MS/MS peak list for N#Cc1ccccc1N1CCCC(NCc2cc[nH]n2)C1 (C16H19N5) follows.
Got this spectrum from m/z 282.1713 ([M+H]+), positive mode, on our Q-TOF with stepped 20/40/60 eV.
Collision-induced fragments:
185.108[1.000]
282.172[0.144]
129.046[0.142]
168.081[0.128]
157.077[0.100]
167.073[0.074]
169.079[0.074]
131.061[0.065]
